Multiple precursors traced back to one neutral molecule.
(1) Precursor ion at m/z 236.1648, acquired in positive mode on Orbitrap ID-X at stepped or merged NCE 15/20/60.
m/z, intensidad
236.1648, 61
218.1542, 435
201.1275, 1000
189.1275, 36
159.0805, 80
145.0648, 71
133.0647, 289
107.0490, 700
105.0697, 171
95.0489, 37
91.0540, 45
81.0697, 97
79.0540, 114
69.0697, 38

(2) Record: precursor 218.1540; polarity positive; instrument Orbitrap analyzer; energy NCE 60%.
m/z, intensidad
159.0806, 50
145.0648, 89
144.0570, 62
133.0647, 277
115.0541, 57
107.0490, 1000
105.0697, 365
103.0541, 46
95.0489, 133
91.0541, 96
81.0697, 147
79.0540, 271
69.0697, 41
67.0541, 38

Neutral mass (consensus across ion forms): 235.1575 from 236.1648 as [M+H]+, 235.1573 from 218.1540 as [M+H-H2O]+
1. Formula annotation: C14H21NO2
2. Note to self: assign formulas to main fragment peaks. from the [M+H-H2O]+ precursor, 133.0647 C9H9O+; 107.0490 C7H7O+; 105.0697 C8H9+; 81.0697 C6H9+; 79.0540 C6H7+
3. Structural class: Organooxygen compounds / Alcohols and polyols
4. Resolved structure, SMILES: NCC(c1ccc(O)cc1)C1(O)CCCCC1
